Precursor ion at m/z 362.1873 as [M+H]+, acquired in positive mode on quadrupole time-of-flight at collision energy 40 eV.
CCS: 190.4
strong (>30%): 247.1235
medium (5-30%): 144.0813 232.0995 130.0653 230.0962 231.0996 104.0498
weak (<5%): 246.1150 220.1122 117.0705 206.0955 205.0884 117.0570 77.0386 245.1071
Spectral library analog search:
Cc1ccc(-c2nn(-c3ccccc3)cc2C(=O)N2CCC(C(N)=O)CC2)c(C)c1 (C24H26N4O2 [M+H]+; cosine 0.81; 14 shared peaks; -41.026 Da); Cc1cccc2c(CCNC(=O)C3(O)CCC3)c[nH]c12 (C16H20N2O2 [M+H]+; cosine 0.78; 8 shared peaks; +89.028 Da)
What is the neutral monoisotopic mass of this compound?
361.1790
Proposed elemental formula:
C22H23N3O2
Major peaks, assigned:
247.1235 C17H15N2+; 232.0995 C16H12N2+; 230.0962 C17H12N+
From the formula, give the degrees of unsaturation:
13
Translate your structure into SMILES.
Cc1ccccc1-c1nn(-c2ccccc2)cc1CN1CCC(C(=O)O)C1
